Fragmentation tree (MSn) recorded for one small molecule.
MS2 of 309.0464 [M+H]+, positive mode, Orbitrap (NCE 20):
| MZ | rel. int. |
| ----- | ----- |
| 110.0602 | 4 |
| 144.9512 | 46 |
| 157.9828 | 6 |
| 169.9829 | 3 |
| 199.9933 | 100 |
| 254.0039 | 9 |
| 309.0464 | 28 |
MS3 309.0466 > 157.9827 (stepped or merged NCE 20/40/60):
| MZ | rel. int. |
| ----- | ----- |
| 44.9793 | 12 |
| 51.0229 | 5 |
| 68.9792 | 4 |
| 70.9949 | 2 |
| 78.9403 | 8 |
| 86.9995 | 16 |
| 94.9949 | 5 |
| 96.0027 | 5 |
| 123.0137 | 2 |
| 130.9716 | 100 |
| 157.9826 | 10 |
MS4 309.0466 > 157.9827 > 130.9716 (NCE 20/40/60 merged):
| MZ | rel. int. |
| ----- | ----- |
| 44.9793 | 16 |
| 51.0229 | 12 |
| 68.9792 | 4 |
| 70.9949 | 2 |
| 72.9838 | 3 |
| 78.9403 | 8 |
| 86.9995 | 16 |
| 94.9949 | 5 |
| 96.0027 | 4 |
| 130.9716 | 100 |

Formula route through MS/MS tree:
C14H14ClN2O2S+ -(C8H9NO2)-> C6H5ClNS+ -(CHN)-> C5H4ClS+
{"formula": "C14H13ClN2O2S", "smiles": "Cc1cc(OC2CN(C(=O)c3ccc(Cl)s3)C2)ccn1"}
